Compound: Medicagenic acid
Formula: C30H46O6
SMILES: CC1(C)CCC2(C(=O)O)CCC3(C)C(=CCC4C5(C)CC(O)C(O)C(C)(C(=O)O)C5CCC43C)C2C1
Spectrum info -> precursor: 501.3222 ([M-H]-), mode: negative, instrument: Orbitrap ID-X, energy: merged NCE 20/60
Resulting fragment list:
strong (>30%): 501.322
medium (5-30%): 75.008 409.275 421.311 425.306 437.306 439.322 483.312
